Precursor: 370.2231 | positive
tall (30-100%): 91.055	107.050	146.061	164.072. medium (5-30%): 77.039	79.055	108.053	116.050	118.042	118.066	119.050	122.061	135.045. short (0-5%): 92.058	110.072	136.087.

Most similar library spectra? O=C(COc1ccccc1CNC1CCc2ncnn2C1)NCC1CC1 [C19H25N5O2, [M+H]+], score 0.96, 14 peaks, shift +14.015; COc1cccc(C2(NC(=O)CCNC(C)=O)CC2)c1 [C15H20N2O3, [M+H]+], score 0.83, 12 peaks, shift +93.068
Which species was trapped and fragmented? [M+H]+
Neutral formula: C20H27N5O2
Which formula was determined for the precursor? C20H28N5O2+
SMILES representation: Cc1nc2n(n1)CC(NCc1ccccc1OCC(=O)NCC1CC1)CC2
Instrument: Bruker timsTOF Pro 2
CE: 60 eV
CCS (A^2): 188.2
